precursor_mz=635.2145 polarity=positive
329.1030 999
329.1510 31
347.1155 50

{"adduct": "[2M+Na]+", "formula": "C14H15FN4O3", "rdbe": "9", "instrument": "Bruker timsTOF Pro 2", "collision_energy": "60 eV", "ccs": "263.1"}
